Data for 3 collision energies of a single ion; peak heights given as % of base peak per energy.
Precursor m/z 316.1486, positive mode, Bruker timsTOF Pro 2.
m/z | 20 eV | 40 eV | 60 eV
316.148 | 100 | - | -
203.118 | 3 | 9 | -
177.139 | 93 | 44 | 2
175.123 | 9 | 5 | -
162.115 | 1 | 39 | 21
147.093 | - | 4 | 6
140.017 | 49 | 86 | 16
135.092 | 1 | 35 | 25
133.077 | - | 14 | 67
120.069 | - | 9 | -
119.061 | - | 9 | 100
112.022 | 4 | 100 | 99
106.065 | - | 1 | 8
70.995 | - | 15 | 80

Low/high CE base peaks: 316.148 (C17H22N3OS+) / 119.061 (C7H7N2+).
Adduct	[M+H]+
Fragments	177.139 C11H17N2+, 162.115 C10H14N2+, 140.017 C6H6NOS+, 135.092 C8H11N2+, 133.077 C8H9N2+, 119.061 C7H7N2+, 112.022 C5H6NS+
Formula	C17H21N3OS
Smiles	Cc1nc(CC(=O)N2CC(C)CN(C)c3ccccc32)cs1
Name	1-(3,5-dimethyl-2,3,4,5-tetrahydro-1H-1,5-benzodiazepin-1-yl)-2-(2-methyl-1,3-thiazol-4-yl)ethan-1-one
